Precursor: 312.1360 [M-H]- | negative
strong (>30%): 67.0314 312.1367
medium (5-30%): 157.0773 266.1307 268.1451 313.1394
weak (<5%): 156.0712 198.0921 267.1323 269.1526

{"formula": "C17H19N3O3", "fragments": "266.1307 C16H16N3O-; 157.0773 C10H9N2-; 67.0314 C3H3N2-", "smiles": "O=C(O)C1CCCCN1C(=O)c1ccc(Cn2ccnc2)cc1", "instrument": "Bruker timsTOF Pro 2", "collision_energy": "stepped 20/40/60 eV", "ccs": "183.7"}
